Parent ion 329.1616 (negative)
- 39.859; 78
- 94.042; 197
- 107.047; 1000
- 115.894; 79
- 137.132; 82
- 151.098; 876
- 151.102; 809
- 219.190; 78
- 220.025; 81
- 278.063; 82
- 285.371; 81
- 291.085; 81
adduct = [M-H]-
candidate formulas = C17H30O2S2 (+0.5 ppm), C17H22N4O3 (-1.0 ppm), C11H27ClN4O5 (+5.7 ppm), C13H18N10O (+7.2 ppm), C13H26N6S2 (+8.6 ppm); 41 CHNOPSFCl formulas within 10 ppm
formula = C17H22N4O3
smiles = COc1ccc(CC(=O)N2CCCCC2c2nc[nH]n2)cc1OC
instrument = Bruker timsTOF Pro 2
collision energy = 60 eV
ccs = 185.3
